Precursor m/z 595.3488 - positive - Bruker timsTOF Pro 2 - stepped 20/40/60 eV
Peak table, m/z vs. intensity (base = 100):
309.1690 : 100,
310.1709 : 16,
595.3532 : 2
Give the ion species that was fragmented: [2M+Na]+. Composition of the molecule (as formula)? C16H22N4O. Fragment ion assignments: 309.1690 C16H22N4NaO+. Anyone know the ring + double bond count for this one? 8.
